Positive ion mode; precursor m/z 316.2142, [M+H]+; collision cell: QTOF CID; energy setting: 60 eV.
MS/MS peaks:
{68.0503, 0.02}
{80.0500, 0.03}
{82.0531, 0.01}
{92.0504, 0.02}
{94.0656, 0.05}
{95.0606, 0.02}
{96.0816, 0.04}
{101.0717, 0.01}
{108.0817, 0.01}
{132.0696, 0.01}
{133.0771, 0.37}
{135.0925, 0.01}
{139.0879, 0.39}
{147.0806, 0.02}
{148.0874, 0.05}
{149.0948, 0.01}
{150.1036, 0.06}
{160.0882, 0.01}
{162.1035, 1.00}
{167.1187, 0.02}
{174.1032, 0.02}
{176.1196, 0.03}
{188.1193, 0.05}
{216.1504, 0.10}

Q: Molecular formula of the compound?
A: C17H25N5O
Q: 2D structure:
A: Cc1cc(N2CCC(N3CCCNC3=O)CC2)nc(C2CC2)n1
